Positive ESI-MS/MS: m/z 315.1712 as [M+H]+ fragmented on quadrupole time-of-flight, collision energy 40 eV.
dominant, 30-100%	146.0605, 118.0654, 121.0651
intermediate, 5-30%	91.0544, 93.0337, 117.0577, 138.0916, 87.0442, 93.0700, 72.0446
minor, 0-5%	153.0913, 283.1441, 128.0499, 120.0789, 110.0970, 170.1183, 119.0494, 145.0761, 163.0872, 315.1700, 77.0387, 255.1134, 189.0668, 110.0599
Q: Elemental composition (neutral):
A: C18H22N2O3
Q: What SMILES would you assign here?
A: COC(=O)C1C2CCC(C2)C1NC(=O)C1CC1c1cccnc1
